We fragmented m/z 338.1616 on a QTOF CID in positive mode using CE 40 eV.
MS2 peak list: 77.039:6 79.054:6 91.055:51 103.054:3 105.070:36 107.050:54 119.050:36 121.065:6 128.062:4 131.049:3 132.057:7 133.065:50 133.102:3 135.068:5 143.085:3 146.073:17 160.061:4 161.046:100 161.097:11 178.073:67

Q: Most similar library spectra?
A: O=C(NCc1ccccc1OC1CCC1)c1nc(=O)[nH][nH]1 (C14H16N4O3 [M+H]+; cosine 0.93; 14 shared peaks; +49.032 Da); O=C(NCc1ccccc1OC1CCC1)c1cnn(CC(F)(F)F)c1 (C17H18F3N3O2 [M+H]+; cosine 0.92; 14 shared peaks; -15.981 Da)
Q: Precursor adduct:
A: [M+H]+
Q: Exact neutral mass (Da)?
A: 337.1539
Q: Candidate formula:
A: C18H19N5O2
Q: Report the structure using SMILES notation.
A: C(NC(=O)c1nc2nccc(C)n2n1)c1ccccc1OC1CCC1
